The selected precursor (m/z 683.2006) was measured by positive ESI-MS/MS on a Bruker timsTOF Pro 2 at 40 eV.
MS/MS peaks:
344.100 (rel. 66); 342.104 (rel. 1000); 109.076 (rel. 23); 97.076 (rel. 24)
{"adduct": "[2M+H]+", "formula": "C15H20ClN3O2S", "smiles": "[nH]1nc(C)c(CNCc2cc(Cl)cc(S(=O)(=O)CC)c2)c1C"}
